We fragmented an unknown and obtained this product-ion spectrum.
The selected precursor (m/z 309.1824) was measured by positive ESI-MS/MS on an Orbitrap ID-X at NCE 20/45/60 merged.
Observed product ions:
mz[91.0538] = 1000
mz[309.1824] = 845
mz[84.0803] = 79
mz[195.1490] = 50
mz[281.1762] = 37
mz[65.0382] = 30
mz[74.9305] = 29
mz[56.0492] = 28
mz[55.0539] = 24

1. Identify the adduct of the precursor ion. [M+H]+
2. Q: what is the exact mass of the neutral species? 308.1749
3. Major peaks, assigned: 91.0538 C7H7+, 84.0803 C5H10N+
4. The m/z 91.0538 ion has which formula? C7H7+
5. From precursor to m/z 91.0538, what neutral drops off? C10H14N6
6. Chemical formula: C17H20N6
7. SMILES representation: CC1CCN(c2ncnc3c2nnn3Cc2ccccc2)CC1
